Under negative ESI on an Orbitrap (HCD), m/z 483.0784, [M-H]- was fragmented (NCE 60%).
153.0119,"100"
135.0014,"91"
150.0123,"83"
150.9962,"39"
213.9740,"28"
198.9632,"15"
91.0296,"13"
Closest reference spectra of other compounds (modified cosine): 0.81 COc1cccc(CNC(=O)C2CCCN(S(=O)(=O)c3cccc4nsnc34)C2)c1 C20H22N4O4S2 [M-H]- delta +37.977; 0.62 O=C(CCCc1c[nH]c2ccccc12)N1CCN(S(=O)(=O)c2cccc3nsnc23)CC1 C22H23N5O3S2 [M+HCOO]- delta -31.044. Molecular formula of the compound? C20H19F3N4O3S2. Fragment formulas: 213.9740 C6H4N3O2S2-; 198.9632 C6H3N2O2S2-. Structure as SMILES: O=S(=O)(c1cccc2nsnc12)N1CCC(C(=O)NCc2cccc(C(F)(F)F)c2)CC1. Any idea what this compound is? 1-(2,1,3-benzothiadiazol-4-ylsulfonyl)-N-[3-(trifluoromethyl)benzyl]-4-piperidinecarboxamide.
